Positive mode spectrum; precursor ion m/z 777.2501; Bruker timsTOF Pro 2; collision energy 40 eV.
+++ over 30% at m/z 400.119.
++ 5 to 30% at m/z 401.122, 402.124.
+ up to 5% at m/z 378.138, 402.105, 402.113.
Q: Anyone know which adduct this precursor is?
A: [2M+Na]+
Q: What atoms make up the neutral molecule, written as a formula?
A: C19H23NO5S
Q: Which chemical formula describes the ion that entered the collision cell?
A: C38H46N2NaO10S2+
